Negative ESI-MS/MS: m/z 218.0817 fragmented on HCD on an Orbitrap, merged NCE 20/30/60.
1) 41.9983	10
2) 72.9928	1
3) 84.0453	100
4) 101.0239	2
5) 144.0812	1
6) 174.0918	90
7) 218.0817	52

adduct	[M-H]-
formula	C12H13NO3
neutral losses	CO2 (carbon dioxide) to 174.0918
diagnostic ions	41.9983 = cyanate
smiles	O=C(O)c1cccc(CN2CCCC2=O)c1
